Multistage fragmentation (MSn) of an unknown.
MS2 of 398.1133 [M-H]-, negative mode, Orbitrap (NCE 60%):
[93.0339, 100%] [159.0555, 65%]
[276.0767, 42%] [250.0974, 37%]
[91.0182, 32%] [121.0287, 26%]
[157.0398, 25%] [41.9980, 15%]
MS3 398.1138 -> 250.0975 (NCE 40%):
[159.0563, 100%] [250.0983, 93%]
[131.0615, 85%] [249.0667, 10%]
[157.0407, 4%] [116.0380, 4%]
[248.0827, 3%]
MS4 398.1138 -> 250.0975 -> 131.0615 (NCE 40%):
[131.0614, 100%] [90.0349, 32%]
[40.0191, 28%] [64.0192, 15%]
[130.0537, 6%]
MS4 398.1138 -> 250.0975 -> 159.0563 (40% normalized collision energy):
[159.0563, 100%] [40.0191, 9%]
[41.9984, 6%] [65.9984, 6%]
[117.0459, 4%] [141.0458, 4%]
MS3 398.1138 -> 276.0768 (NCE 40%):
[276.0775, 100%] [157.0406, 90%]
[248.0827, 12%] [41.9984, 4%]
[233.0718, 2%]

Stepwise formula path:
C23H16N3O4- -(C8H4O3)-> C15H12N3O- -(C7H5NO)-> C8H7N2-
C23H16N3O4- -(C8H4O3)-> C15H12N3O- -(C6H5N)-> C9H7N2O-
C23H16N3O4- -(C7H6O2)-> C16H10N3O2-
Proposed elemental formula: C23H17N3O4. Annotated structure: Cc1nc2ccccc2c(=O)n1-c1cccc(NC(=O)c2ccc3c(c2)OCO3)c1.
